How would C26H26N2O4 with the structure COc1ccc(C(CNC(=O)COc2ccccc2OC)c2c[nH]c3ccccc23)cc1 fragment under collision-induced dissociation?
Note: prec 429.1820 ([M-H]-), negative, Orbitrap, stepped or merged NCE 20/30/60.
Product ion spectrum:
masses = [41.9979, 61.9877, 81.0338, 107.0369, 108.0209, 122.0602, 123.0442, 131.0368, 148.0393, 149.0232, 166.0496, 170.0809, 180.0652, 220.0758, 393.1792, 429.1794]
heights = [4, 9, 5, 64, 62, 26, 35, 22, 15, 13, 4, 18, 100, 42, 9, 34]
